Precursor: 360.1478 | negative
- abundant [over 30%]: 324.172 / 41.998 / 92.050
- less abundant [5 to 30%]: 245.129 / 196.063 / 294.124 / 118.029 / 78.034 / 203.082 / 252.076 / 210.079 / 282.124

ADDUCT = [M+Cl]-
NEUTRAL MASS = 325.1790
FORMULA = C19H23N3O2
GROUPS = amide, benzene ring, pyridine
SMILES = CCCN(CCC)C(=O)c1ccc(NC(=O)c2ccncc2)cc1
INSTRUMENT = Orbitrap ID-X
COLLISION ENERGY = 60% (normalized)
